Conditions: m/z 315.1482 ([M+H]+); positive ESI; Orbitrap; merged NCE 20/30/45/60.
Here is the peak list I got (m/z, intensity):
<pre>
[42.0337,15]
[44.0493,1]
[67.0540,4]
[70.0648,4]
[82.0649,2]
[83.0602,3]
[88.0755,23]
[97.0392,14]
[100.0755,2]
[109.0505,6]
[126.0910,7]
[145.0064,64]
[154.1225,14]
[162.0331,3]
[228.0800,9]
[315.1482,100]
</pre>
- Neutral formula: C13H22N4O3S
- Peak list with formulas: 228.0800 C9H14N3O2S+; 154.1225 C9H16NO+; 145.0064 C4H5N2O2S+; 88.0755 C4H10NO+; 42.0337 C2H4N+
- Neutral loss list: C4H9NO (morpholine) to 228.0800
- Do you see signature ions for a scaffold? 100.0755 = methylene-morpholinium
- List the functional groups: tertiary amine; sulfonamide; morpholine; pyrazole
- Molecular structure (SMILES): S(=O)(=O)(NCC1(N2CCOCC2)CCC1)c1cnn(C)c1
